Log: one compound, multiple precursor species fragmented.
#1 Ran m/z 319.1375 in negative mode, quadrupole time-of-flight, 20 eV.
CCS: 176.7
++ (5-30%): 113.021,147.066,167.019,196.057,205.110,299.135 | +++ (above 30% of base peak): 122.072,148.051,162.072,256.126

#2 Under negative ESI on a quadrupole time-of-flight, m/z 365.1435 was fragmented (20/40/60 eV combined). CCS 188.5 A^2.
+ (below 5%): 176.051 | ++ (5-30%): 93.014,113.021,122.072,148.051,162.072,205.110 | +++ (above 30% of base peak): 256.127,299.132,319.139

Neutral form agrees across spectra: 320.1448 from 319.1375 as [M-H]-, 320.1453 from 365.1435 as [M+HCOO]-.
Q: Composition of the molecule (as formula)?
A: C16H18F2N4O
Q: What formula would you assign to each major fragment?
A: from the [M-H]- precursor, 162.072 C10H9FN-; 148.051 C7H6N3O-; 147.066 C7H7N4-; 122.072 C6H8N3-; 113.021 C6H3F2-
Q: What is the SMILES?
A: CCC(NC(=O)NCc1ccnc(C)n1)c1cc(F)ccc1F
